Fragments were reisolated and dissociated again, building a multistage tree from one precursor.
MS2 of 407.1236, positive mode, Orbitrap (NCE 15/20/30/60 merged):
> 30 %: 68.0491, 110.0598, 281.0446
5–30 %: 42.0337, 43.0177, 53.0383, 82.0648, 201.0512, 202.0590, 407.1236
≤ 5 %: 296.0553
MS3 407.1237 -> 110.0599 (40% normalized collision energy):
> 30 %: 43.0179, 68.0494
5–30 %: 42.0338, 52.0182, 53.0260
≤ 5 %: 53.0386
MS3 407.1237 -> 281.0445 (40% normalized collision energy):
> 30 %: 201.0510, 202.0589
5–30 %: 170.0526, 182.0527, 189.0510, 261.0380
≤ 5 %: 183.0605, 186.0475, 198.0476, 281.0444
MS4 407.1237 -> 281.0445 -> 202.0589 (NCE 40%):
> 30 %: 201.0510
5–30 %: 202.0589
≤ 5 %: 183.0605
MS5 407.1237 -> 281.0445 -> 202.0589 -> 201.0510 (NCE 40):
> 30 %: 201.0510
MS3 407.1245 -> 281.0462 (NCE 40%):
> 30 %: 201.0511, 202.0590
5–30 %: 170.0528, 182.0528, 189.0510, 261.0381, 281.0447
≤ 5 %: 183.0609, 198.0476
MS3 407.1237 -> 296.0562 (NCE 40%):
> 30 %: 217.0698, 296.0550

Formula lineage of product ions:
C20H21F2N2O3S+ -(C14H13F2NO2S)-> C6H8NO+
C20H21F2N2O3S+ -(C6H10N2O)-> C14H11F2O2S+ -(CH3O2S)-> C13H8F2+ -(H)-> C13H7F2+
C20H21F2N2O3S+ -(C6H9NO)-> C14H12F2NO2S+
{"adduct": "[M+H]+", "formula": "C20H20F2N2O3S", "smiles": "Cc1noc(C)c1CNC(c1cccc(S(C)(=O)=O)c1)c1cc(F)ccc1F", "name": "[(2,5-difluorophenyl)(3-methanesulfonylphenyl)methyl][(3,5-dimethyl-1,2-oxazol-4-yl)methyl]amine"}
